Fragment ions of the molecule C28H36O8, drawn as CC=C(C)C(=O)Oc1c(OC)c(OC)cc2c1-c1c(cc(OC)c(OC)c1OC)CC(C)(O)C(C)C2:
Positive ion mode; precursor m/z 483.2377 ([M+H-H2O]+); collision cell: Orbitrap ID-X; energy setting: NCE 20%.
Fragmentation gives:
m/z 55.054   16, 83.049   100, 369.169   2, 395.149   2, 401.196   5, 414.168   3, 427.175   4, 451.212   3, 483.238   14
